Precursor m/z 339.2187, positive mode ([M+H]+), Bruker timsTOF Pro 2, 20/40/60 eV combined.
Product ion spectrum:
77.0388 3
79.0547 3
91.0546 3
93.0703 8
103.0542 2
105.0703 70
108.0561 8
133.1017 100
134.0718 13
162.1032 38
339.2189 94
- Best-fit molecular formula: C20H26N4O
- Enter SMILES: Cc1ccc(C(C)(C)C(=O)NC2CCCN(c3ncccn3)C2)cc1
